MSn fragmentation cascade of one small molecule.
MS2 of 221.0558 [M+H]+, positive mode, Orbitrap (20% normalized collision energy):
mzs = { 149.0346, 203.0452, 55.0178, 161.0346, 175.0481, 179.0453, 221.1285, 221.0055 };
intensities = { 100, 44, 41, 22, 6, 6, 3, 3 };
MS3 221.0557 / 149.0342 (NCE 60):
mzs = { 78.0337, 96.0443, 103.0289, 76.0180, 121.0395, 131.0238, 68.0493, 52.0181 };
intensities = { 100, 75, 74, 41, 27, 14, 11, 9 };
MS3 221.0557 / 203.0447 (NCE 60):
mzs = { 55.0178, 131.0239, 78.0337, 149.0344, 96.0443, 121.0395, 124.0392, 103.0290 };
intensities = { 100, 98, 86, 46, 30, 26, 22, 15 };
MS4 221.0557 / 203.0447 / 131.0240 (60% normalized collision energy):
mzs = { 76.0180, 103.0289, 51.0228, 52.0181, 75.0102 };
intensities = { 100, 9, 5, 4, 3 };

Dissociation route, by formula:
C10H9N2O4+, minus C3H4O2 gives C7H5N2O2+
C10H9N2O4+, minus H2O gives C10H7N2O3+, minus C3H4O2 gives C7H3N2O+
Neutral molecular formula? C10H8N2O4
What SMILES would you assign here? O=C(O)CCN1C(=O)c2cccnc2C1=O
